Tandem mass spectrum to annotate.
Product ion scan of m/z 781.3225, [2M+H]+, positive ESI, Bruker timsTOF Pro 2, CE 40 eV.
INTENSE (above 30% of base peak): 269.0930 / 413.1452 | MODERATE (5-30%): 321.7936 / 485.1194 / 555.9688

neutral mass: 390.1580
precursor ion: C46H45N4O8+
fragments: 269.0930 C15H13N2O3+
formula: C23H22N2O4
groups: amide; lactam; benzene ring; furan
smiles: c1cc(C)cc(C)c1OCc1ccc(C(=O)N2CCC(=O)Nc3ccccc32)o1
name: 5-{5-[(2,4-dimethylphenoxy)methyl]furan-2-carbonyl}-2,3,4,5-tetrahydro-1H-1,5-benzodiazepin-2-one
